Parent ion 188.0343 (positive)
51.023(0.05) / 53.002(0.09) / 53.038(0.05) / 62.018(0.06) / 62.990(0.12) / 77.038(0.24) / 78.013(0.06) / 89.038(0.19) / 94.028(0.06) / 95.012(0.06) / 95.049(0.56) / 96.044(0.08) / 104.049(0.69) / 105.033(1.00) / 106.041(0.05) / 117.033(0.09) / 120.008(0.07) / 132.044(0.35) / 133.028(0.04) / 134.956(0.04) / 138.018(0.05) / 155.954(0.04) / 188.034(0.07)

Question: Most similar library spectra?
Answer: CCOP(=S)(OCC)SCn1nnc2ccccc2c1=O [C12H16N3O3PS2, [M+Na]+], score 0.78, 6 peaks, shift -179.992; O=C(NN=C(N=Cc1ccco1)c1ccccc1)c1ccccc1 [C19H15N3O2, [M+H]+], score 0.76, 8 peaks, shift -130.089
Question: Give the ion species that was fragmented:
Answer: [M+H-H2O]+
Question: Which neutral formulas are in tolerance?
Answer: C10H7NO4 (+0.4 ppm), C8H9F2NOS (+1.4 ppm), C5H10F3NO2S (-4.1 ppm), C5H8ClN5O2 (+4.6 ppm)
Question: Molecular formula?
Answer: C10H7NO4
Question: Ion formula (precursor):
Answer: C10H6NO3+
Question: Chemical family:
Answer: Organoheterocyclic compounds > Pyridines and derivatives
Question: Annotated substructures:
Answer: carboxylic acid, pyridine, furan
Question: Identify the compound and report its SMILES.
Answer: O=C(O)c1ccc(-c2ccco2)[nH]c1=O
Question: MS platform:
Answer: Orbitrap ID-X
Question: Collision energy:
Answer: NCE 45%
